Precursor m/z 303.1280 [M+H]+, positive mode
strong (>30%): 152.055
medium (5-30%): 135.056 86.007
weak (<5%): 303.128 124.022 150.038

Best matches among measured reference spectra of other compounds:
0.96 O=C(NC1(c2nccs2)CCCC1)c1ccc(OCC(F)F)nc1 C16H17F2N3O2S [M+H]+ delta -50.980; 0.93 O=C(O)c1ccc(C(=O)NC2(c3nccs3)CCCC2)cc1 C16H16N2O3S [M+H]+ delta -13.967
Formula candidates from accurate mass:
C11H21ClF2N2O3 (-0.5 ppm), C12H19FN4O2S (-1.8 ppm), C15H18N4OS (+2.0 ppm), C17H16F2N2O (-7.8 ppm), C11H24ClFN2O2S (-7.9 ppm); 40 CHNOPSFCl formulas within 10 ppm
Deduce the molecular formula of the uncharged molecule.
C15H18N4OS
Please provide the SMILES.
O=C(NC1(c2nccs2)CCCC1)c1cc(C2CC2)[nH]n1
Which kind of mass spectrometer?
Bruker timsTOF Pro 2
Energy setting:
stepped 20/40/60 eV
CCS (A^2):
171.9
